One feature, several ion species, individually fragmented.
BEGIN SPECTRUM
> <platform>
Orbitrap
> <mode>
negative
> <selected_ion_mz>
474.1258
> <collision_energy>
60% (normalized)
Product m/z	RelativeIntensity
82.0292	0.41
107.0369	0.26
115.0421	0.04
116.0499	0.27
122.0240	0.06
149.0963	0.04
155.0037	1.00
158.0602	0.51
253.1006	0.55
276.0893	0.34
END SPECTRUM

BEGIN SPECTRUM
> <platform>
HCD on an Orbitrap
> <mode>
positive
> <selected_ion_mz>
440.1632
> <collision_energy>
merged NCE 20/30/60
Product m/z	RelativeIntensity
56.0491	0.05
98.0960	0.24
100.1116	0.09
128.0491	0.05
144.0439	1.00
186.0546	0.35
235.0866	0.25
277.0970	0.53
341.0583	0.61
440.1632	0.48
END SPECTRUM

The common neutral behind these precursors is 439.1564 from 474.1258 as [M+Cl]-; 439.1559 from 440.1632 as [M+H]+.
FORMULA	C23H25N3O4S
FRAGMENTS	from the [M+Cl]- precursor, 115.0421 C8H5N-, 82.0292 C4H4NO-
SMILES	Cc1onc(-c2ccccc2)c1C(=O)Nc1ccc(S(=O)(=O)N2CCC(C)CC2)cc1
